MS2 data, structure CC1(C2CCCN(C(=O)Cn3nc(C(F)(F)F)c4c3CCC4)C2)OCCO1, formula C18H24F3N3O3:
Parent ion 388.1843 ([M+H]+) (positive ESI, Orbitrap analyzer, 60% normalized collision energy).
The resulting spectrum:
abundant (over 30%):
189.0634 [C8H8F3N2+], 110.0962 [C7H12N+], 111.0802 [C7H11O+], 43.0177 [C2H3O+]
less abundant (5 to 30%):
93.0696 [C7H9+], 122.0962 [C8H12N+], 55.0540 [C4H7+], 91.0539 [C7H7+], 45.0333 [C2H5O+], 85.0645 [C5H9O+], 97.0645 [C6H9O+], 95.0489 [C6H7O+], 57.0696 [C4H9+], 214.0789 [C9H10F2N3O+], 94.0649 [C6H8N+]
low abundance (up to 5%):
140.1068 [C8H14NO+]
